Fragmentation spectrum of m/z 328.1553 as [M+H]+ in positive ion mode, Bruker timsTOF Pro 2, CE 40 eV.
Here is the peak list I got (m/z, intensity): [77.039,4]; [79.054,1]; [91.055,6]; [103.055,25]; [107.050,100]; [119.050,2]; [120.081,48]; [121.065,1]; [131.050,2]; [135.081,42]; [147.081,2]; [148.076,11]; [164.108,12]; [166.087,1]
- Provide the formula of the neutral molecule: C19H21NO4
- What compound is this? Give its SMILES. CCOc1ccc(CC(=O)NCC(C(=O)O)c2ccccc2)cc1
